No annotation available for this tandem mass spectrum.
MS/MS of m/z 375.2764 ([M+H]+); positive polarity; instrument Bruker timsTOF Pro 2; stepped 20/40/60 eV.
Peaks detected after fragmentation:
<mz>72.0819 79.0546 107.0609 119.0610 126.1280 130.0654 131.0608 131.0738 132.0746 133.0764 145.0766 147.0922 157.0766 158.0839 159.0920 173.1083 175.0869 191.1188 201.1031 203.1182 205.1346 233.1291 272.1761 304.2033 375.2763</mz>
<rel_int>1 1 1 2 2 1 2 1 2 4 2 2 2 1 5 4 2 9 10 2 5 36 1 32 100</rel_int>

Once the [M+H]+ adduct is accounted for, M = 375.2764 - 1.0073 = 374.2691 Da.
10 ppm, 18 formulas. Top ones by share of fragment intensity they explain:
C14H34N10S +0.7 ppm, 57%
C21H34N4O2 +2.5 ppm, 98%
C11H32F2N10O2 +3.6 ppm, 67%
C16H35ClN8 +4.8 ppm, 74%
C16H34F4N4O +6.0 ppm, 53%
Preferred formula C21H34N4O2 -- +2.5 ppm, RDBE 7, strongest fragment support.
Main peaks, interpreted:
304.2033 C17H26N3O2+, loss of pyrrolidine (C4H9N)
233.1291 C13H17N2O2+, loss of C8H18N2
205.1346 C12H17N2O+, loss of C9H18N2O
201.1031 C12H13N2O+, loss of C9H22N2O
191.1188 C11H15N2O+, loss of C10H20N2O
Result: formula C21H34N4O2, SMILES COCCn1nccc1C12CCC(C1)C2C(=O)NCC(C)(C)N1CCCC1
